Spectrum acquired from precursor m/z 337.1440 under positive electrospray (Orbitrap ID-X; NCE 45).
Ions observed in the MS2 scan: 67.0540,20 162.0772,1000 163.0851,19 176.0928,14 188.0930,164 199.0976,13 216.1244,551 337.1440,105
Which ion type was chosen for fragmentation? [M+H]+
Anyone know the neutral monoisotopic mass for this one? 336.1368
Chemical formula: C14H20N6O2S
Groups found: sulfonamide; piperidine; pyrazole; pyrimidine
Proposed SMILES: Cn1ncc2c(N3CCC(NS(=O)(=O)C4CC4)CC3)ncnc21
